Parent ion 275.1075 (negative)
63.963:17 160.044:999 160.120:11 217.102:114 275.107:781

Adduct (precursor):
[M-H]-
Neutral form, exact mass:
276.1144
Top-ranked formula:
C11H20N2O4S
Please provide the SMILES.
CC(C)N(CC(=O)O)S(=O)(=O)N1CC2CCC1C2
Which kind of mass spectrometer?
Bruker timsTOF Pro 2
CE:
20 eV
Collision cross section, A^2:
160.9
